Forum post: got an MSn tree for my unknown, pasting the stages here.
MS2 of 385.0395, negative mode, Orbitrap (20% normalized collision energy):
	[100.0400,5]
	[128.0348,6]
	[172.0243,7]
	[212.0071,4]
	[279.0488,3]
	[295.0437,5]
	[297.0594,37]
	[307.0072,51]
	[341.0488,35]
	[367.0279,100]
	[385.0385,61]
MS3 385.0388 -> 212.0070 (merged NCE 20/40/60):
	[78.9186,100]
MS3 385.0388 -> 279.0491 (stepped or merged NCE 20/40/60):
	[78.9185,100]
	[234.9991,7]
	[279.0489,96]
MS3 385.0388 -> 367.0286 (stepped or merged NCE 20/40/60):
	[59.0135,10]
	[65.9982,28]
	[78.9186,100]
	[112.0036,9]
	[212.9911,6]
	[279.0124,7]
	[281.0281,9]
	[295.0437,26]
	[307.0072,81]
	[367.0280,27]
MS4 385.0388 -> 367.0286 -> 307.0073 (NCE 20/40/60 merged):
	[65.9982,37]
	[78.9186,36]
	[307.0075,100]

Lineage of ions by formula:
C15H18BrN2O5- -(C6H7NO5)-> C9H11BrN-
C15H18BrN2O5- -(C2H2O5)-> C13H16BrN2-
C15H18BrN2O5- -(H2O)-> C15H16BrN2O4- -(C2H4O2)-> C13H12BrN2O2-
Question: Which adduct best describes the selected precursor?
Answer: [M-H]-
Question: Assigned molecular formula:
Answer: C15H19BrN2O5
Question: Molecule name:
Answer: Mebrofenin
Question: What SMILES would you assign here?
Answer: Cc1cc(C)c(NC(=O)CN(CC(=O)O)CC(=O)O)c(C)c1Br
